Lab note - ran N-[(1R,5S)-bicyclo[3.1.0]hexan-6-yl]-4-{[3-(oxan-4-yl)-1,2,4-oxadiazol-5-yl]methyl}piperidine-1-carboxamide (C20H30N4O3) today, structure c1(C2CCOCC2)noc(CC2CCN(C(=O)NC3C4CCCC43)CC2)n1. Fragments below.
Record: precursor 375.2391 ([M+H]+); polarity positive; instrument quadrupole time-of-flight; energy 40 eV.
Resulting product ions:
80.049, 53; 81.070, 103; 82.065, 756; 83.049, 853; 97.077, 60; 99.055, 60; 110.061, 874; 125.071, 668; 126.092, 683; 127.087, 1000; 153.103, 51; 154.087, 179; 169.097, 162; 233.129, 80; 252.171, 326; 278.150, 149
Collision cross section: 185.1
